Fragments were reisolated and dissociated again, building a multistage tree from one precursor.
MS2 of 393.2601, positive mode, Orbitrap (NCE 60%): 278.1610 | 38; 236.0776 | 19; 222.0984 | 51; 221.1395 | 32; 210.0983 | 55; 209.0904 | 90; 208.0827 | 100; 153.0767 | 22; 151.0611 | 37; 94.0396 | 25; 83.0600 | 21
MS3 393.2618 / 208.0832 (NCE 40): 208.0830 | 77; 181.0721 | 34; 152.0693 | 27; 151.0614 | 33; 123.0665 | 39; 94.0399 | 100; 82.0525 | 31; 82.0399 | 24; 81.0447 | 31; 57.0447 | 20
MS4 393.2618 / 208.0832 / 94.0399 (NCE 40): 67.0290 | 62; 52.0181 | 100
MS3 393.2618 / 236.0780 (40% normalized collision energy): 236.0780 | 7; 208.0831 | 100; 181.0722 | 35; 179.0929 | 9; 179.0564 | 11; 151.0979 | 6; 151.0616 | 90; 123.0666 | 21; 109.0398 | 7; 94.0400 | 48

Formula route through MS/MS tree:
C19H33N6O3+, minus C11H23NO gives C8H10N5O2+
C19H33N6O3+, minus C10H23N gives C9H10N5O3+
Q: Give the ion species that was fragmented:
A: [M+H]+
Q: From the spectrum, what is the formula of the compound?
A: C19H32N6O3
Q: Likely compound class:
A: Purines and purine derivatives
Q: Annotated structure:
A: CC(C)CCNC(=O)Cn1c(NCCC(C)C)nc2c1c(=O)n(C)c(=O)n2C
